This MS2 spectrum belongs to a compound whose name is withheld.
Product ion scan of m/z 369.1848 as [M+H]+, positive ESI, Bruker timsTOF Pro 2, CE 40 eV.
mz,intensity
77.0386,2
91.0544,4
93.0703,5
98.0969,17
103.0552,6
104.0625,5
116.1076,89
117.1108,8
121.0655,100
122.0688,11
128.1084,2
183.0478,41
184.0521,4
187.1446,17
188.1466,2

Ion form [M+H]+; neutral M computed as 369.1848 - 1.0073 = 368.1775.
Accurate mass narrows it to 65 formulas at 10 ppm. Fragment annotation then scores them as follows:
C16H22F2N6O2 +0.8 ppm, 96%
C18H28N2O4S +1.5 ppm, 98%
C19H21FN6O +3.9 ppm, 94%
C12H29N6O3PS +4.3 ppm, 94%
C11H25FN8O3S +5.7 ppm, 94%
In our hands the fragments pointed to C18H28N2O4S: +1.5 ppm, RDBE 6.
Product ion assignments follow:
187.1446 C9H19N2O2+, loss of C9H10O2S
183.0478 C9H11O2S+, loss of C9H18N2O2
121.0655 C8H9O+, loss of C10H20N2O3S
116.1076 C6H14NO+, loss of C12H15NO3S
104.0625 C8H8+, loss of C10H21N2O4S
103.0552 C8H7+, loss of C10H22N2O4S
98.0969 C6H12N+, loss of C12H17NO4S
91.0544 C7H7+, loss of C11H22N2O4S; benzyl/tropylium
Verdict: CC1CN(C(=O)CN(C)C(C)c2ccc(S(C)(=O)=O)cc2)CC(C)O1 (formula C18H28N2O4S).
